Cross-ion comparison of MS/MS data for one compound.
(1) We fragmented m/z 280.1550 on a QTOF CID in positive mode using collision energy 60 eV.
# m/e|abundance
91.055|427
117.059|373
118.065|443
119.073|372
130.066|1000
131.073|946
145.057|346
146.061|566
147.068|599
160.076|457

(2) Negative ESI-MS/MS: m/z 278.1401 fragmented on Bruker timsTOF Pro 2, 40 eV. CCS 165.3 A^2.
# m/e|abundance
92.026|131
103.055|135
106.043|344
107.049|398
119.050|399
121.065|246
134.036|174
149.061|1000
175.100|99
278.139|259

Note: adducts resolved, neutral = 279.1477 from 280.1550 as [M+H]+, 279.1474 from 278.1401 as [M-H]-.
- Molecular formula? C15H21NO4
- Identify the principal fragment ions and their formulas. from the [M-H]- precursor, 149.061 C9H9O2-, 121.065 C8H9O-, 119.050 C8H7O-, 107.049 C7H7O-, 106.043 C7H6O-
- Common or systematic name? 2-[2-(3-methoxyphenyl)morpholin-4-yl]butanoic acid
- Annotation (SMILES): CCC(C(=O)O)N1CCOC(c2cccc(OC)c2)C1
